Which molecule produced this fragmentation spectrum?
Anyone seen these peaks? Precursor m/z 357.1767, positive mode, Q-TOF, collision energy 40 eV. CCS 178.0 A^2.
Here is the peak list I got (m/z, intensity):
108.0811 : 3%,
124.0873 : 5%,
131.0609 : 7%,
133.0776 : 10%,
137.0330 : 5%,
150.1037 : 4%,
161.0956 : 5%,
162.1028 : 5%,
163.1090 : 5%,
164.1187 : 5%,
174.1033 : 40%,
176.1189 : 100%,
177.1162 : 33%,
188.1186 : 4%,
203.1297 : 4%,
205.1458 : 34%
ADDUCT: [M+H]+
FORMULA: C14H19F3N8
NAME: N,N-dimethyl-6-(1-{[1-(2,2,2-trifluoroethyl)-1H-1,2,3,4-tetrazol-5-yl]methyl}pyrrolidin-2-yl)pyridazin-3-amine
SMILES: CN(C)c1ccc(C2CCCN2Cc2nnnn2CC(F)(F)F)nn1
